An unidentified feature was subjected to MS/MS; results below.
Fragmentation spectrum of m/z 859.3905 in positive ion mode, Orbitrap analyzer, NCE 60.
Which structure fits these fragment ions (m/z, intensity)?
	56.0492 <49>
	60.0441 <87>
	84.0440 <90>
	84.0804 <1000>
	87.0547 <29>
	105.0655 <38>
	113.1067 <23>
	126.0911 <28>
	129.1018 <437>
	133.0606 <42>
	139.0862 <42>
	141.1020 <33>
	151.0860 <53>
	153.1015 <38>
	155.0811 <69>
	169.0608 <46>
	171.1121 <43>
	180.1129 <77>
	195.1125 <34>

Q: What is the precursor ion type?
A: [M+H]+
Q: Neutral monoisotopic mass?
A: 858.3832
Q: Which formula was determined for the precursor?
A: C33H55N12O15+
Q: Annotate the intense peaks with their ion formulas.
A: 180.1129 C9H14N3O+; 155.0811 C7H11N2O2+; 151.0860 C8H11N2O+; 129.1018 C6H13N2O+; 84.0804 C5H10N+; 84.0440 C4H6NO+; 60.0441 C2H6NO+; 56.0492 C3H6N+
Q: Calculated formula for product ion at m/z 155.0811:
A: C7H11N2O2+
Q: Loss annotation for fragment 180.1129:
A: C24H41N9O14
Q: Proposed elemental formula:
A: C33H54N12O15
Q: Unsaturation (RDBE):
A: 13
Q: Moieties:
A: carboxylic acid; amide; lactam; alcohol; primary amine
Q: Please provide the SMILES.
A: CC(NC(=O)C1CCC(=O)N1)C(=O)NC(CCCCN)C(=O)NC(CO)C(=O)NC(CCC(N)=O)C(=O)NCC(=O)NCC(=O)NC(CO)C(=O)NC(CC(N)=O)C(=O)O
Q: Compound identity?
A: Nonathymulin
